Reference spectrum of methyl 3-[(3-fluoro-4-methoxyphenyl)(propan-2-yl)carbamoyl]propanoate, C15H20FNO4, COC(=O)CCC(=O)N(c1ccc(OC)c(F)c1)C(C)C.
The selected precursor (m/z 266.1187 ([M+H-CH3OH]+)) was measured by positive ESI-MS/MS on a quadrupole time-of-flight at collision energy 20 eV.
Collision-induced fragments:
strong (>30%): 224.072 [C11H11FNO3+]
medium (5-30%): 115.044 209.051 266.118 [C14H17FNO3+]
